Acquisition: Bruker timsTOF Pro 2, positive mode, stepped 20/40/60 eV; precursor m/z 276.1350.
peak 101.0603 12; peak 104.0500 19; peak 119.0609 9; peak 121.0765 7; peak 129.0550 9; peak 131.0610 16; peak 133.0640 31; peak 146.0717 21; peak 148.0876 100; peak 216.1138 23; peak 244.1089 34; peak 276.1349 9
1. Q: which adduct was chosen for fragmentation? [M+H]+
2. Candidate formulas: C14H17N3O3 (+2.7 ppm), C12H22NO4P (-3.3 ppm), C8H19F2N3O5 (-5.6 ppm); 17 CHNOPSFCl formulas within 10 ppm
3. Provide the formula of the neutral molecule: C14H17N3O3
4. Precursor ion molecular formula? C14H18N3O3+
5. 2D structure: COC(=O)CCCC(=O)Nc1cc(C)c2cn[nH]c2c1
